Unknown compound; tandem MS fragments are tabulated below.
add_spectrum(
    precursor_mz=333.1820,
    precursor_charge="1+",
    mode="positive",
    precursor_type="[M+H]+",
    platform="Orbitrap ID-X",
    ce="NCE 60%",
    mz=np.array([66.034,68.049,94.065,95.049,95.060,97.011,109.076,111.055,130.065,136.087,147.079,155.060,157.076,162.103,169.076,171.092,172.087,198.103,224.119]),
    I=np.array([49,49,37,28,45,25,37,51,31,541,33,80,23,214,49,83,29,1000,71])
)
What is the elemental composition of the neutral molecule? C19H20N6
Connectivity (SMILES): Cc1ccnc(N2CCN(c3ccc(-c4ccccc4)nn3)CC2)n1
